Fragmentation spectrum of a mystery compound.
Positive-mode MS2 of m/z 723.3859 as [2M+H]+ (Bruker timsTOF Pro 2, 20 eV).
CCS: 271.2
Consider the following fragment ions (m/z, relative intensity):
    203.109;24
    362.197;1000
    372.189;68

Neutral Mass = 361.1889
Formula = C20H27NO5
Groups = carboxylic acid, amide, benzene ring
Smiles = C1CCC(Oc2cccc(C(=O)N(CC(=O)O)C3CCOCC3)c2)CC1
